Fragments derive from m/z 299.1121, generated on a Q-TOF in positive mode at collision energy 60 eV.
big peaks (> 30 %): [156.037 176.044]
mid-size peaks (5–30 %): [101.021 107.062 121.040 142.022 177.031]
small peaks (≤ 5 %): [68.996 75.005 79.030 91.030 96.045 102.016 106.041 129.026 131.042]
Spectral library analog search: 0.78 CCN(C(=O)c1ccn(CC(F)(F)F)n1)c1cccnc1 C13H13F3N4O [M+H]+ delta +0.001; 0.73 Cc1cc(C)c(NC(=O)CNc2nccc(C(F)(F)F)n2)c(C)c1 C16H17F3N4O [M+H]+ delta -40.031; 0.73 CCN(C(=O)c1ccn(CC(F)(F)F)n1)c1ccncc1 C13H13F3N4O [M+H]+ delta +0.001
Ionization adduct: [M+H]+
Q: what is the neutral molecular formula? C13H13F3N4O
Looking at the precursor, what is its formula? C13H14F3N4O+
Exercise: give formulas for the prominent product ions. 176.044 C6H5F3N3+, 121.040 C6H5N2O+, 68.996 CF3+
Elucidated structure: CCN(C(=O)c1cc(C(F)(F)F)n(C)n1)c1cccnc1
